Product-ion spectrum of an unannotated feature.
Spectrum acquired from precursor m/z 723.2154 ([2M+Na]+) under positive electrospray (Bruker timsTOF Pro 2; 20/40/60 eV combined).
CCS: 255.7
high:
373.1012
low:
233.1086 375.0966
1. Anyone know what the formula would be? C17H22N2O2S2
2. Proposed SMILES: CC(C)c1csc(C2CCCN(Cc3ccsc3C(=O)O)C2)n1
